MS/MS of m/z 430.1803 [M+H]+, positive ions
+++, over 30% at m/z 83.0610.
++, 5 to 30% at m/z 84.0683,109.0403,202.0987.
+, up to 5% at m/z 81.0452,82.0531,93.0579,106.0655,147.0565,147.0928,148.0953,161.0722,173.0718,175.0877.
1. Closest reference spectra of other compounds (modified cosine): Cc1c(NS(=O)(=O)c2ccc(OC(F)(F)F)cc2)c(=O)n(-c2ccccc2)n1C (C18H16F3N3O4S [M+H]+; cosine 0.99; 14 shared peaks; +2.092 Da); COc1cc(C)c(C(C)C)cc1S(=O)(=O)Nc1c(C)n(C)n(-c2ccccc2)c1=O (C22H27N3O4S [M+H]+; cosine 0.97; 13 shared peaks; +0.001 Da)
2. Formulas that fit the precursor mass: C22H27N3O4S (+1.9 ppm), C13H28ClN7O7 (-2.0 ppm), C19H31ClF3NO2S (+3.3 ppm), C19H29Cl2N5O2 (+7.4 ppm), C15H27ClF3N7S (+9.5 ppm); 149 CHNOPSFCl formulas within 10 ppm
3. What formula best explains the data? C22H27N3O4S
4. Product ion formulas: 202.0987 C11H12N3O+; 109.0403 C5H5N2O+; 84.0683 C4H8N2+; 83.0610 C4H7N2+
5. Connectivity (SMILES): COc1cc(C)c(S(=O)(=O)Nc2c(C)n(C)n(-c3ccccc3)c2=O)cc1C(C)C
6. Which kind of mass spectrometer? Bruker timsTOF Pro 2
7. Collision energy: 60 eV
8. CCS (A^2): 201.6
